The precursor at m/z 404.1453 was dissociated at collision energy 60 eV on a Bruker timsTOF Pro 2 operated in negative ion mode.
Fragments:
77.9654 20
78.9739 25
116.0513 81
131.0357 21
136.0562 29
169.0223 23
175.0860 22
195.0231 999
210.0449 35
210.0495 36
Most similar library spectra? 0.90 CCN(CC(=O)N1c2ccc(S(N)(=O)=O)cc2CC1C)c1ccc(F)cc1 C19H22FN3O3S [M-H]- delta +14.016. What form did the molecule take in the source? [M-H]-. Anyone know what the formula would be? C20H24FN3O3S. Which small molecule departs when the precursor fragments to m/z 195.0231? C12H16FNO. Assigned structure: CC(C)N(CC(=O)N1c2ccc(S(N)(=O)=O)cc2CC1C)c1ccc(F)cc1.
